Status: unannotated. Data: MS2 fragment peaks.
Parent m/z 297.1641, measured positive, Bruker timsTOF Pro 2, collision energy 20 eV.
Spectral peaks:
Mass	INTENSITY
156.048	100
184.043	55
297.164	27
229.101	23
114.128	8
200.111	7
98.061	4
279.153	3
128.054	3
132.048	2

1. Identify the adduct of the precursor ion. [M+H]+
2. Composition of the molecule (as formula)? C15H24N2O2S
3. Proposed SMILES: CCN(C(=O)C1CSC2(C)CCC(=O)N12)C1CCCC1
4. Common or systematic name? N-cyclopentyl-N-ethyl-7a-methyl-5-oxo-hexahydropyrrolo[2,1-b][1,3]thiazole-3-carboxamide
